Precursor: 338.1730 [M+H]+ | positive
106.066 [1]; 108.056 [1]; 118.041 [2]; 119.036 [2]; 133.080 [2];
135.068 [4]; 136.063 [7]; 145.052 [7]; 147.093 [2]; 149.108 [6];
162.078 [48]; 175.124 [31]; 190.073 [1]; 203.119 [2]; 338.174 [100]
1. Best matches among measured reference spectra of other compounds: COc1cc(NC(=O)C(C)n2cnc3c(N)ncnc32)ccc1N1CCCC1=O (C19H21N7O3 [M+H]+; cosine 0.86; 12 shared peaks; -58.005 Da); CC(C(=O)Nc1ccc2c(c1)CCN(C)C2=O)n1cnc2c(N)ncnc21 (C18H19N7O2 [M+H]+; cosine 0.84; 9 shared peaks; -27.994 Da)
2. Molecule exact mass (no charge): 337.1651
3. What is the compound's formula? C17H19N7O
4. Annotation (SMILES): CC(C(=O)Nc1cnc2c(c1)CCCC2)n1cnc2c(N)ncnc21
5. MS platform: Bruker timsTOF Pro 2
6. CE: stepped 20/40/60 eV
7. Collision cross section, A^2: 186.0
